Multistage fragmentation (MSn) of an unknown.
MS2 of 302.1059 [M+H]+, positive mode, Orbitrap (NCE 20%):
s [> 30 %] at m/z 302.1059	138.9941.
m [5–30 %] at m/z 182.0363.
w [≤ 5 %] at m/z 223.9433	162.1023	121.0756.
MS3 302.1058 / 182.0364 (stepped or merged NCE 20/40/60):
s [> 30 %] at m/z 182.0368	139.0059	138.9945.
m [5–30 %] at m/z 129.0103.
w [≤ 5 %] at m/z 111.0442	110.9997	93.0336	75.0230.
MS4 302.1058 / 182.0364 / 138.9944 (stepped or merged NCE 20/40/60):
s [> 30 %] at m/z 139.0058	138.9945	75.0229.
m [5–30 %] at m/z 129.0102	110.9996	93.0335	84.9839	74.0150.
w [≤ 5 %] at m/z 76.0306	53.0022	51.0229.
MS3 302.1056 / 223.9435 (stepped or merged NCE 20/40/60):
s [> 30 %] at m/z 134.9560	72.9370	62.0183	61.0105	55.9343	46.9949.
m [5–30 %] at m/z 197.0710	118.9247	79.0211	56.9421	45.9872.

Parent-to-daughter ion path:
C16H17ClN3O+, minus C7H8N2 gives C9H9ClNO+, minus C2H5N gives C7H4ClO+
Q: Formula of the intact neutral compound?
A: C16H16ClN3O
Q: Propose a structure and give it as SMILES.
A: O=C(c1ccccc1Cl)N1CCN(c2ccccn2)CC1
Q: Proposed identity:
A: 1-(2-chlorobenzoyl)-4-(2-pyridinyl)piperazine
